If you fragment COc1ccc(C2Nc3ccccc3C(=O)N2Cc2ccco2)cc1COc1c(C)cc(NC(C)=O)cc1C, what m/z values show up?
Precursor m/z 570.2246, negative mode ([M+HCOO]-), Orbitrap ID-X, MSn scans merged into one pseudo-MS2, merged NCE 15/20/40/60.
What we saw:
30-100%: 162.056, 177.079, 524.217. 5-30%: 41.998, 106.066, 119.038, 134.061.
